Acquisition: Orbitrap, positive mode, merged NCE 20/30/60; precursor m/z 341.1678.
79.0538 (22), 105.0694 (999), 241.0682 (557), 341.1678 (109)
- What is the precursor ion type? [M+H]+
- Molecular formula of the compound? C20H24N2OS
- Moieties: tertiary amine; benzene ring; piperazine
- Assigned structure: c1cc(OCc2cccc(C)c2)ccc1C(=S)N1CCN(C)CC1
